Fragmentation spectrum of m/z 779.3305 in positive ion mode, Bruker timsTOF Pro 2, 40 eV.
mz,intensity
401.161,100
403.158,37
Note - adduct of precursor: [2M+Na]+
Formula: C20H27ClN2O3
